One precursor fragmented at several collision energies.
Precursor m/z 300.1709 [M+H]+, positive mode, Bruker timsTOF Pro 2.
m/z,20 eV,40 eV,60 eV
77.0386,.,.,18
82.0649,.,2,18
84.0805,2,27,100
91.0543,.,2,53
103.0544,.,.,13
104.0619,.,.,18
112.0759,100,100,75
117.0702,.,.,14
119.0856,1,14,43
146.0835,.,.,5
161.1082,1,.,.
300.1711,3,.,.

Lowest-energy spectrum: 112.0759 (C6H10NO+) on top. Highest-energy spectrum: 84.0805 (C5H10N+) on top.
{"fragments": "119.0856 C9H11+; 117.0702 C9H9+; 112.0759 C6H10NO+; 104.0619 C8H8+; 103.0544 C8H7+; 91.0543 C7H7+; 84.0805 C5H10N+; 82.0649 C5H8N+", "formula": "C17H21N3O2", "smiles": "c1(Cc2cc(C)cc(C)c2)noc(C2CCCC(=O)N2C)n1"}
